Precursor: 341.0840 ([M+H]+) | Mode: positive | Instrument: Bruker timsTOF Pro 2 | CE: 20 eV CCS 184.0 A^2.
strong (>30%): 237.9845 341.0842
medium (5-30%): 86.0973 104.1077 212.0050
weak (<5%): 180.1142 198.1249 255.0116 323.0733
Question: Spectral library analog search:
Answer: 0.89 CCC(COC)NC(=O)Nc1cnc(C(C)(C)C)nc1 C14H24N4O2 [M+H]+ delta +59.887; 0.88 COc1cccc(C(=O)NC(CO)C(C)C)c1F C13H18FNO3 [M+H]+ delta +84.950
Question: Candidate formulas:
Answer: C9H20ClF3N4S2 (-0.8 ppm), C8H16ClF3N4O5 (+1.7 ppm), C14H17ClN4O2S (+1.9 ppm), C16H14F2O6 (+2.6 ppm); 109 CHNOPSFCl formulas within 10 ppm
Question: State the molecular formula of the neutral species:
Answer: C14H17ClN4O2S
Question: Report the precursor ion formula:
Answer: C14H18ClN4O2S+
Question: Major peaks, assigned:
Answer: 323.0733 C14H16ClN4OS+; 237.9845 C9H5ClN3OS+; 212.0050 C8H7ClN3S+; 104.1077 C5H14NO+; 86.0973 C5H12N+
Question: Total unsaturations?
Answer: 8
Question: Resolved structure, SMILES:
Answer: Clc1ccc(-c2ncc(NC(=O)NC(C)C(C)(C)O)cn2)s1
Question: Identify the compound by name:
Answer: 1-[2-(5-chlorothiophen-2-yl)pyrimidin-5-yl]-3-[(2S)-3-hydroxy-3-methylbutan-2-yl]urea
